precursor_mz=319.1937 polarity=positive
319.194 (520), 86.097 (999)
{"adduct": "[M+H]+", "candidate_formulas": "C14H24F2N4O2 (-1.0 ppm), C17H23FN4O (+2.6 ppm), C11H25F3N4O3 (-4.6 ppm), C20H22N4 (+6.2 ppm); 17 CHNOPSFCl formulas within 10 ppm", "formula": "C17H23FN4O", "fragments": "86.097 C5H12N+", "rdbe": "8", "smiles": "C1CN(C(=O)CN(CC)CC)CCN1c1ccc(F)cc1C#N", "instrument": "Bruker timsTOF Pro 2", "collision_energy": "20/40/60 eV combined", "ccs": "173.5"}
